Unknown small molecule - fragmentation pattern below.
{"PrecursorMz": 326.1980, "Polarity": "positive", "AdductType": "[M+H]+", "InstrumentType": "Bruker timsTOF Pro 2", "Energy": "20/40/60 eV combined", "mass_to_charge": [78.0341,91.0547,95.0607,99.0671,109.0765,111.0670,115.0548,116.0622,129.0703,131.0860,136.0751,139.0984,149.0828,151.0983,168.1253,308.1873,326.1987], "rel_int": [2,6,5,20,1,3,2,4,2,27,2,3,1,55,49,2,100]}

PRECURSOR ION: C18H24N5O+
DIAGNOSTIC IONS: 91.0547 = benzyl/tropylium
FORMULA: C18H23N5O
RDBE: 10
SMILES: Cn1nc(C2CCCN2C(=O)Cc2ccc3c(c2)CCC3)nc1N
